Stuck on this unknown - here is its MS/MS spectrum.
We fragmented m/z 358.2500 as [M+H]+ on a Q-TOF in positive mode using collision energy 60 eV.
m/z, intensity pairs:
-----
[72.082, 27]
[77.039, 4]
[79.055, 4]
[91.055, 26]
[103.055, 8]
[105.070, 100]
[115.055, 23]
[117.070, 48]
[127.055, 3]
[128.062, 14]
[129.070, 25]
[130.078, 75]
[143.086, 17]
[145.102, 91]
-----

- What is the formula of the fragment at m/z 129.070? C10H9+
- Anyone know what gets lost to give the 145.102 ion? C10H19N3O2
- What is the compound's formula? C21H31N3O2
- Unsaturation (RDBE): 8
- Substructures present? amide, primary amine, benzene ring
- Elucidated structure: Cc1ccccc1C1CC(N(C(=O)CNC(=O)C(N)C(C)C)C2CC2)C1
